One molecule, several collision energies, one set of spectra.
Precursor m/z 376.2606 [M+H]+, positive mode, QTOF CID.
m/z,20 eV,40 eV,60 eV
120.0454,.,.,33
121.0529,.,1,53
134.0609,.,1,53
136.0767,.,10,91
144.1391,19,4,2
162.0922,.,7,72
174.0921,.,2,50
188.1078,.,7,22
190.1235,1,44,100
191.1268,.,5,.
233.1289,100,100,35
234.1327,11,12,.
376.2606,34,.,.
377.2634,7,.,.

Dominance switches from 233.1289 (C13H17N2O2+) to 190.1235 (C12H16NO+) across the collision energy range.
Formula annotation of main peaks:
233.1289 C13H17N2O2+; 190.1235 C12H16NO+; 188.1078 C12H14NO+; 174.0921 C11H12NO+; 162.0922 C10H12NO+; 144.1391 C8H18NO+; 136.0767 C8H10NO+; 134.0609 C8H8NO+
Empirical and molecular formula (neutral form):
C21H33N3O3
SMILES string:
COc1ccccc1N1CCC(NC(=O)N(C)CC2CCCCC2O)CC1
